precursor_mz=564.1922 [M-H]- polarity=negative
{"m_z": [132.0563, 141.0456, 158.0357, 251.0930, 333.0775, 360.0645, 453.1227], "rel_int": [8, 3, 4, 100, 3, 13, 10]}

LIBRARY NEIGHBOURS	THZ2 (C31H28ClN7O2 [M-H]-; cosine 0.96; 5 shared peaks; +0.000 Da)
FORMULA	C31H28ClN7O2
GROUPS	amide; tertiary amine; aniline nitrogen; benzene ring; indole; pyrimidine; aryl chloride
SMILES	CN(C)CC=CC(=O)Nc1ccc(C(=O)Nc2cccc(Nc3ncc(Cl)c(-c4c[nH]c5ccccc45)n3)c2)cc1
NAME	THZ1
INSTRUMENT	Orbitrap ID-X
COLLISION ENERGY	NCE 60
